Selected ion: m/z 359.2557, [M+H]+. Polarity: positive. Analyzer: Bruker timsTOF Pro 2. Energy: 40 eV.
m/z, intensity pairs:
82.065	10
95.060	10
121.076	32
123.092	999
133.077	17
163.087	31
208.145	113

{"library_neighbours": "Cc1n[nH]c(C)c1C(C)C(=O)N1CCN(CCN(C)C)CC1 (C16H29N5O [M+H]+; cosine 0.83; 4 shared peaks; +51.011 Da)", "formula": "C19H30N6O", "smiles": "CCN1C(=O)CCC(CNC(C)c2cc(C)n(C)n2)C1c1cnn(C)c1"}
